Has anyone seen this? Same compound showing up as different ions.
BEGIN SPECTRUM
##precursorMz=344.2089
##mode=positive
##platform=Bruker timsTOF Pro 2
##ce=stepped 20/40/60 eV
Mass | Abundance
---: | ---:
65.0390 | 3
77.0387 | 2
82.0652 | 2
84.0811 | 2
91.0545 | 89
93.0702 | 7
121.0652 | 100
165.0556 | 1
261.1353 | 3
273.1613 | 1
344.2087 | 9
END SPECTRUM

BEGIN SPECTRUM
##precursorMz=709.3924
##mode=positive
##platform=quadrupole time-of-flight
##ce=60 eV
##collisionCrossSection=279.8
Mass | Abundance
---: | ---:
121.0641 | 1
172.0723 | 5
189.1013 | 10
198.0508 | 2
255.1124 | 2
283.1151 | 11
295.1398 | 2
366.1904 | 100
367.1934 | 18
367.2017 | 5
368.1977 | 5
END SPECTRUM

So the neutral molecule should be 343.2016 from 344.2089 as [M+H]+, 343.2016 from 709.3924 as [2M+Na]+.
State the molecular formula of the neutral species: C18H25N5O2. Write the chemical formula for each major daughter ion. from the [2M+Na]+ precursor, 366.1904 C18H25N5NaO2+. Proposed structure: COc1ccccc1CN(C)C(=O)c1nnn(C2CCNCC2)c1C.
